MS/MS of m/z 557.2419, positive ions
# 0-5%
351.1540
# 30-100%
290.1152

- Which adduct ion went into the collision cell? [2M+Na]+
- Which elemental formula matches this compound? C17H17NO2
- Instrument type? Bruker timsTOF Pro 2
- Collision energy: 20/40/60 eV combined
- CCS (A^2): 226.1
